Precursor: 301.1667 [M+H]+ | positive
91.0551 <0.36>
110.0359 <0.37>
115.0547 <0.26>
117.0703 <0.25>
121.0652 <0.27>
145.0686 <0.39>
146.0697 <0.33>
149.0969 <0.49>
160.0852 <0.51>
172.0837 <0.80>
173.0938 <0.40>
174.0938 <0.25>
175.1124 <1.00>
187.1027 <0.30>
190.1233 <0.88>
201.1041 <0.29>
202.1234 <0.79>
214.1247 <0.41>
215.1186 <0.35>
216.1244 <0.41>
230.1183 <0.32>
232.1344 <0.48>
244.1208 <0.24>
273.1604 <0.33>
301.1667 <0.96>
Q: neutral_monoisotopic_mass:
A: 300.1586
Q: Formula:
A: C16H20N4O2
Q: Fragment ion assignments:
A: 202.1234 C13H16NO+, 190.1233 C12H16NO+, 175.1124 C12H15O+, 149.0969 C10H13O+, 121.0652 C8H9O+, 115.0547 C9H7+, 110.0359 C4H4N3O+, 91.0551 C7H7+
Q: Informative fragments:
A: 91.0551 = benzyl/tropylium
Q: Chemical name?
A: 6-methoxy-1,3-dimethyl-2-(1-methyl-1H-1,2,3-triazole-4-carbonyl)-1,2,3,4-tetrahydroisoquinoline
Q: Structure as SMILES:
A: COc1ccc2c(c1)CC(C)N(C(=O)c1cn(C)nn1)C2C
Q: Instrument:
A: Bruker timsTOF Pro 2
Q: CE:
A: stepped 20/40/60 eV
Q: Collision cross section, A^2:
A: 170.4
